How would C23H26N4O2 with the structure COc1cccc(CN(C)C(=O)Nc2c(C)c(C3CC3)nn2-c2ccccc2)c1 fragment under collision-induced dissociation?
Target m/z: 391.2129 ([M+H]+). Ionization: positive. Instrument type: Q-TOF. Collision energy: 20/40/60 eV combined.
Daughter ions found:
391.214	37
240.114	100
212.082	6
199.076	3
198.067	2
197.104	2
182.084	2
158.048	2
152.108	5
145.077	4
131.072	2
130.066	3
121.066	13
118.066	4
91.055	4
77.039	3
